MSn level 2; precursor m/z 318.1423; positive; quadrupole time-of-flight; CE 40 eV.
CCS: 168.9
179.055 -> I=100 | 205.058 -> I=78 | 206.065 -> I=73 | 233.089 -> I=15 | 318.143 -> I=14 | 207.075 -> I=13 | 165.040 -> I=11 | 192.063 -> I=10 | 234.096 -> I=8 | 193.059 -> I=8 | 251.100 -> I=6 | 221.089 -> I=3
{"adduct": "[M+H]+", "formula": "C17H17F2N3O", "fragments": "233.089 C13H11F2N2+, 207.075 C11H9F2N2+, 206.065 C11H8F2N2+, 205.058 C11H7F2N2+, 165.040 C9H5F2N+", "rdbe": "10", "smiles": "c1c(F)cc(F)c2nccc(N3CCCC3C(=O)NC3CC3)c12"}
